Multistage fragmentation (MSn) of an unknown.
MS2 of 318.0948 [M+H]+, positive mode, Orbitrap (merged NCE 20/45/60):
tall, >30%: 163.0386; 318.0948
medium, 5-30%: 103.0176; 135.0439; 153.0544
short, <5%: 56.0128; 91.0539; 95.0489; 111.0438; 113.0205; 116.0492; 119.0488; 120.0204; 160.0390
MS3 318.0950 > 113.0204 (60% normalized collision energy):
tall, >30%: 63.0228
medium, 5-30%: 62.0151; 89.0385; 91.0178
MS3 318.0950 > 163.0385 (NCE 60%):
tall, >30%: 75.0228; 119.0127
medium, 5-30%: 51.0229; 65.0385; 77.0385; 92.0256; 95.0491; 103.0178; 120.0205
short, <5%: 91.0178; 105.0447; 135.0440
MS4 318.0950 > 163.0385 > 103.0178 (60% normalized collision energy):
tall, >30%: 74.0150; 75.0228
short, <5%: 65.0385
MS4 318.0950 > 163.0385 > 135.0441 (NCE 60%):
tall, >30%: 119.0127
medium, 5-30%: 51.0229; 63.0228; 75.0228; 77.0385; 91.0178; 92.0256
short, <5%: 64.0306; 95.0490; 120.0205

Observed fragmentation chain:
C14H15F3NO4+ -(C11H11NO3)-> C3H4F3O+
C14H15F3NO4+ -(C5H8F3NO)-> C9H7O3+ -(C2H4O2)-> C7H3O+
C14H15F3NO4+ -(C5H8F3NO)-> C9H7O3+ -(CO)-> C8H7O2+
1. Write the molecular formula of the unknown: C14H14F3NO4
2. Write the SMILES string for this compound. COC(=O)c1ccc(C(=O)N2CC(OCC(F)(F)F)C2)cc1
